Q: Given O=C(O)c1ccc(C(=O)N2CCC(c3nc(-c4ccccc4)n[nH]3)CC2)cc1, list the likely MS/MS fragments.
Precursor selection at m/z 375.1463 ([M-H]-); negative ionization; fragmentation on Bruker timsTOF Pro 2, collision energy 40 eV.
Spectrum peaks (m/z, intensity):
198.1035 999 C12H12N3-
331.1560 627 C20H19N4O-
210.1038 465 C13H12N3-
120.0448 198 C7H6NO-
183.0808 105
196.0879 23 C12H10N3-
146.0608 23 C9H8NO-
CCS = 214.2
